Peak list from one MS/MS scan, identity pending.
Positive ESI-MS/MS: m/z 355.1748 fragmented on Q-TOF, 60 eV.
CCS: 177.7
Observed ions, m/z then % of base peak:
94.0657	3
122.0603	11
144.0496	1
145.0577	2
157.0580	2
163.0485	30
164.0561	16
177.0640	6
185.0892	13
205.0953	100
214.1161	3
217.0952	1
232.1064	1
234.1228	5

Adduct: [M+H]+
Formula: C17H21F3N4O
Smiles: Cc1cc(C)c(C(=O)N2CCCC(c3nc(C(F)(F)F)cn3C)C2)[nH]1
Name: 1-(3,5-dimethyl-1H-pyrrole-2-carbonyl)-3-[1-methyl-4-(trifluoromethyl)-1H-imidazol-2-yl]piperidine
